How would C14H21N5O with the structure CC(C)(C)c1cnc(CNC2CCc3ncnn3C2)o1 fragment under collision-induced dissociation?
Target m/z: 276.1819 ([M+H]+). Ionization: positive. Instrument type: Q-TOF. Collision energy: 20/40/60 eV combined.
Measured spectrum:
big peaks | 276.183; 138.092; 96.081
mid-size peaks | 151.099; 126.092; 122.072; 94.066; 81.058; 80.050; 79.055
CCS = 173.7
